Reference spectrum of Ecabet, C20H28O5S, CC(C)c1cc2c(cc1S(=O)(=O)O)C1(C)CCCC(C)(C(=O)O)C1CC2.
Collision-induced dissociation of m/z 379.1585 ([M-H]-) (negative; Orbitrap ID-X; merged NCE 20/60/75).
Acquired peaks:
```
79.957 12.7 = O3S-
80.965 7.0 = HO3S-
263.074 7.0 = C14H15O3S-
265.089 2.4 = C14H17O3S-
277.089 42.9 = C15H17O3S-
278.097 2.6 = C15H18O3S-
363.126 2.7 = C19H23O5S-
379.157 100.0 = C20H27O5S-
```
